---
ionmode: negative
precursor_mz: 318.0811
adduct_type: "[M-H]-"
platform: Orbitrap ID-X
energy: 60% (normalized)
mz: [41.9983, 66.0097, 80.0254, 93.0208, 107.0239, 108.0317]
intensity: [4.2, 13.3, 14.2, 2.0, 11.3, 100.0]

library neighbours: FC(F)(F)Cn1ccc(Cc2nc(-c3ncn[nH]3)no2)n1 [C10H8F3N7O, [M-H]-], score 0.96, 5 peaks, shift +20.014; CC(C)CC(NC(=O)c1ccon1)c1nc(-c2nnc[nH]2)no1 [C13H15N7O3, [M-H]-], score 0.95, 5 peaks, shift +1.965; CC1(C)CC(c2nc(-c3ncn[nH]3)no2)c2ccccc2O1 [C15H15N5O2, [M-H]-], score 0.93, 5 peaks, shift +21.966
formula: C14H11F2N5O2
fragments: 108.0317 C3H2N5-, 107.0239 C3HN5-, 66.0097 C2N3-
smiles: FC(F)C1Oc2ccccc2CC1c1nc(-c2ncn[nH]2)no1
